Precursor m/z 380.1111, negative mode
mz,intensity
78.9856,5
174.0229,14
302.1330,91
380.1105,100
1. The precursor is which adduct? [M-H]-
2. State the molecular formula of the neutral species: C17H23N3O3S2
3. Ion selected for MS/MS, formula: C17H22N3O3S2-
4. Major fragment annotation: 302.1330 C16H20N3OS-, 174.0229 C6H8NO3S-, 78.9856 CH3O2S-
5. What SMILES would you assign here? CC(C)(C)c1nc2ccc(NC(=O)C3CCCN3S(C)(=O)=O)cc2s1
6. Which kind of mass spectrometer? Bruker timsTOF Pro 2
7. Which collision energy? 20 eV
8. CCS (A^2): 210.2
